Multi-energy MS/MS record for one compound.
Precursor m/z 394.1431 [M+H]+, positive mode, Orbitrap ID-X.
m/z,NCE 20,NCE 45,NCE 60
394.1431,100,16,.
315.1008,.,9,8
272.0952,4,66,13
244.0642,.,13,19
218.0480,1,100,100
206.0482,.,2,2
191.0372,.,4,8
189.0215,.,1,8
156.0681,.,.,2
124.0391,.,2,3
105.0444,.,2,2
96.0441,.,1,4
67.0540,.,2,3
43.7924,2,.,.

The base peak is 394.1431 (C21H21ClN5O+) when the collision energy is low and 218.0480 (C11H9ClN3+) when it is high.
Dominant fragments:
272.0952 C15H15ClN3+; 244.0642 C13H11ClN3+; 218.0480 C11H9ClN3+
Write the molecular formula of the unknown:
C21H20ClN5O
Best-matching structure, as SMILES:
O=C(NC1CCN(c2ccc(-c3ccccc3Cl)nn2)CC1)c1ccccn1
